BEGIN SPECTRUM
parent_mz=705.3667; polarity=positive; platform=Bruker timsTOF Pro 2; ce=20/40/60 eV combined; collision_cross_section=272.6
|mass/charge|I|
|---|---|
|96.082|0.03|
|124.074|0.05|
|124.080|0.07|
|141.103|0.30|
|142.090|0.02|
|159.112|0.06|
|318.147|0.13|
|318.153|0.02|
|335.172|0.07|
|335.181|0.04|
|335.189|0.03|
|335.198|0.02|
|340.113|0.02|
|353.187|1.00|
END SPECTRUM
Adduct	[2M+H]+
Neutral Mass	352.1787
Precursor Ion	C42H49N4O6+
Fragments	353.187 C21H25N2O3+, 159.112 C7H15N2O2+, 141.103 C7H13N2O+, 124.074 C7H10NO+
Formula	C21H24N2O3
Rdbe	11
Groups	amide; alcohol; benzene ring; piperidine
Smiles	NC(=O)CC1(O)CCCN(C(=O)Cc2ccc(-c3ccccc3)cc2)C1
